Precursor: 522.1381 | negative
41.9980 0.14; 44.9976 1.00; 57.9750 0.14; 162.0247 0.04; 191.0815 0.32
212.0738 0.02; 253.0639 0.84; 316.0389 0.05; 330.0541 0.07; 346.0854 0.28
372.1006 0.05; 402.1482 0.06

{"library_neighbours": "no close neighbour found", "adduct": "[M+HCOO]-", "neutral_mass": "477.1392", "formula": "C22H27N3O5S2", "fragments": "57.9750 CNS-, 41.9980 CNO-", "diagnostic_ions": "41.9980 = cyanate", "smiles": "CCCCN1C(SCC(=O)NCc2cccc(OC)c2OC)=NS(=O)(=O)c2ccccc21", "instrument": "Orbitrap ID-X", "collision_energy": "NCE 60%"}
